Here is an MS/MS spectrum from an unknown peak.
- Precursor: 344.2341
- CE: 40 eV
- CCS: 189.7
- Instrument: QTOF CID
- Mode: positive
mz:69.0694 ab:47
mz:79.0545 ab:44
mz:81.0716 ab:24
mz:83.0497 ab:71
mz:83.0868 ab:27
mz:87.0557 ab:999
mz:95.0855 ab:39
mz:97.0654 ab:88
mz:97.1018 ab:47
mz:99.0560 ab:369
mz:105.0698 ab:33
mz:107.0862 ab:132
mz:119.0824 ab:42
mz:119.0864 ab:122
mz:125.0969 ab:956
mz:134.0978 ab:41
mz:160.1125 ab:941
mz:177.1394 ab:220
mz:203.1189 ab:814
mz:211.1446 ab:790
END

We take [M+H]+, so the intact neutral weighs 344.2341 - 1.0073 = 343.2268 Da.
10 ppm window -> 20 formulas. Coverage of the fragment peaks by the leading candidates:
C17H30FN3O3 -0.9 ppm, 70%
C20H29N3O2 +2.5 ppm, 100%
C10H27F2N9O2 +3.6 ppm, 68%
C13H26FN9O +7.0 ppm, 85%
C17H33N3O2S -7.4 ppm, 70%
Fragment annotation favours C20H29N3O2, with a +2.5 ppm error and RDBE of 8.
Peak-by-peak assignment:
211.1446 C11H19N2O2+, loss of C9H11N
203.1189 C12H15N2O+, loss of C8H15NO
160.1125 C11H14N+, loss of C9H16N2O2
125.0969 C8H13O+, loss of C12H17N3O
87.0557 C3H7N2O+, loss of C17H23NO
Which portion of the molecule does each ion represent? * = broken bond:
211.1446 *CCNC(=O)NC1C2CCOC2C1(C)C
203.1189 *C(=O)NCCN1CCc2ccccc2C1
160.1125 *CCN1CCc2ccccc2C1
125.0969 *C1C2CCOC2C1(C)C
Annotation: CC1(C)C(NC(=O)NCCN2CCc3ccccc3C2)C2CCOC21, C20H29N3O2
